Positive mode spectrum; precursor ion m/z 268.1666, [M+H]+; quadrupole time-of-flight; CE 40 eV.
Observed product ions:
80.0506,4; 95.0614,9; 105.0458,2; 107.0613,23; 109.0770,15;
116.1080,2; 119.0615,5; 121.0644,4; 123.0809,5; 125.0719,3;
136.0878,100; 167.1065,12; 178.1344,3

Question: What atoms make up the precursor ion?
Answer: C13H22N3O3+
Question: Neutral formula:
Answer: C13H21N3O3
Question: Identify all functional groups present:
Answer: carboxylic acid; tertiary amine; morpholine; pyrazole
Question: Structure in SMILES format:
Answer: CCCC(C(=O)O)N1CCOC(c2cnn(C)c2)C1
